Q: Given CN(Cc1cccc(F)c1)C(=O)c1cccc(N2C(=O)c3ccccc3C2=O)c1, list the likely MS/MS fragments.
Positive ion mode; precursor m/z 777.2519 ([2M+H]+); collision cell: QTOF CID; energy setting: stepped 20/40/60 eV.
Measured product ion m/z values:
109.045 : 9 <C7H6F+>
250.050 : 10 <C15H8NO3+>
263.081 : 4 <C16H11N2O2+>
358.087 : 2 <C22H13FNO3+>
389.130 : 100 <C23H18FN2O3+>
